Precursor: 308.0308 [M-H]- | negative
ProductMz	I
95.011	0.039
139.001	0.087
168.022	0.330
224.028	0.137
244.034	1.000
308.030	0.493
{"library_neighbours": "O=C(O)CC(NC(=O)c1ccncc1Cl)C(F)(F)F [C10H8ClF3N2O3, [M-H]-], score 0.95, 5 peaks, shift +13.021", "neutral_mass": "309.0380", "candidate_formulas": "C12H11ClF3NO3 (+0.4 ppm), C8H17Cl2NO7 (-0.4 ppm), C9H18Cl2FNO3S (+4.0 ppm), C11H11N5O2S2 (+8.6 ppm), C7H16FNO7S2 (+9.2 ppm); 68 CHNOPSFCl formulas within 10 ppm", "formula": "C12H11ClF3NO3", "fragments": "244.034 C11H9ClF2NO-; 224.028 C11H8ClFNO-; 168.022 C8H7ClNO-", "smiles": "Cc1cccc(C(=O)NC(CC(=O)O)C(F)(F)F)c1Cl", "instrument": "Bruker timsTOF Pro 2", "collision_energy": "20/40/60 eV combined", "ccs": "238.9"}
